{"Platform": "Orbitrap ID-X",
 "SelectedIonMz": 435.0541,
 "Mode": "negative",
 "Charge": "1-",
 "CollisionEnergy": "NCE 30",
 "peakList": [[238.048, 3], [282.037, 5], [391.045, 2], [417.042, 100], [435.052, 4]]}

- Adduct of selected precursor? [M-H]-
- Chemical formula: C19H13BClF3N2O4
- Formula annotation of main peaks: 417.042 C19H10BClF3N2O3-
- What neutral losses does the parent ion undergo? H2O (water) to 417.042
- Compound: HSL-IN-1
- What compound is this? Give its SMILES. OB(O)c1cc(Cl)ccc1NC(=O)c1ccc(Oc2ccc(C(F)(F)F)cc2)nc1
